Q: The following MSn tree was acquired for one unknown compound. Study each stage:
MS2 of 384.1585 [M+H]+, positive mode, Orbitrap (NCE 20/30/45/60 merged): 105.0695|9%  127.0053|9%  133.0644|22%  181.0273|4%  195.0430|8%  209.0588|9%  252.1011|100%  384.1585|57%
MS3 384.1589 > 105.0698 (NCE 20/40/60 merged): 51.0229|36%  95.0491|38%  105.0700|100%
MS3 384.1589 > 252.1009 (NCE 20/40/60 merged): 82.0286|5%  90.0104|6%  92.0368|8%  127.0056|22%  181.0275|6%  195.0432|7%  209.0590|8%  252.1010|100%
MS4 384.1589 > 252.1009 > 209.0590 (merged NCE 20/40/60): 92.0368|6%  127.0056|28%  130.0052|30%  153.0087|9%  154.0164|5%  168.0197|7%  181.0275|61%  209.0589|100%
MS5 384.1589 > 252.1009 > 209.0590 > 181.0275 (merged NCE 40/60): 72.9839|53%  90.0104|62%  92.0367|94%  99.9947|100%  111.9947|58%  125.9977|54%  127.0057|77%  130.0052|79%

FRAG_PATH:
C20H23ClN5O+ -(C12H14ClN5O)-> C8H9+
C20H23ClN5O+ -(C9H8O)-> C11H15ClN5+ -(C2H5N)-> C9H10ClN4+ -(C2H4)-> C7H6ClN4+
formula: C20H22ClN5O
smiles: O=C(CCc1ccccc1)N1CCCN(c2nnc3ccc(Cl)cn23)CC1
name: 1-(4-{6-CHLORO-[1,2,4]TRIAZOLO[4,3-A]PYRIDIN-3-YL}-1,4-DIAZEPAN-1-YL)-3-PHENYLPROPAN-1-ONE
